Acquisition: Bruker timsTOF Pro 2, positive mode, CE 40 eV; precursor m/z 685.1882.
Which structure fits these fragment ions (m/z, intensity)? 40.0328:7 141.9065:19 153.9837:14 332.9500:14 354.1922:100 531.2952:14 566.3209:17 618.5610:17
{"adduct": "[2M+Na]+", "formula": "C16H17N3O3S", "groups": "sulfone, benzene ring, imidazole", "smiles": "Cc1cc(CS(=O)(=O)c2nccn2-c2cccc(C)c2C)no1"}
